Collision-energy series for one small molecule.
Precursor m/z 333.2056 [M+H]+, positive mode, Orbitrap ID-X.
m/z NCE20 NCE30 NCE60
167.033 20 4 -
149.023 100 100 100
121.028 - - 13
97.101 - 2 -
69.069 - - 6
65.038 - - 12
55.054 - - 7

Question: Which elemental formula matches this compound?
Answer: C20H28O4
Question: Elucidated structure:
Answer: CCCCC1CCC(C(C)OC(=O)c2ccccc2C(=O)O)CC1
